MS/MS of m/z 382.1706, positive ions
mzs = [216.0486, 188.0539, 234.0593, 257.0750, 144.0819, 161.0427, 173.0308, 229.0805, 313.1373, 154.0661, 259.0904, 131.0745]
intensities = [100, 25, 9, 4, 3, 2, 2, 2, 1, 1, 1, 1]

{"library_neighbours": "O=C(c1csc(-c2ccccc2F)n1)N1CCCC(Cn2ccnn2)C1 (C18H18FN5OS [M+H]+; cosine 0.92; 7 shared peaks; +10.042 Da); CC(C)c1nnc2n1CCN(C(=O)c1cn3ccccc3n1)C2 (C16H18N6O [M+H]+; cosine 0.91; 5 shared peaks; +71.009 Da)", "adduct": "[M+H]+", "candidate_formulas": "C11H24ClN9O4 (-1.7 ppm), C20H23N5OS (+2.6 ppm), C12H27N7O3S2 (+4.3 ppm), C11H23N7O8 (+6.6 ppm); 79 CHNOPSFCl formulas within 10 ppm", "formula": "C20H23N5OS", "precursor_ion": "C20H24N5OS+", "groups": "amide, benzene ring, piperidine, thiazole", "smiles": "Cc1ccc(-c2nc(C(=O)N3CCCC(Cn4ccnn4)C3)cs2)c(C)c1", "instrument": "Bruker timsTOF Pro 2", "collision_energy": "40 eV", "ccs": "188.2"}
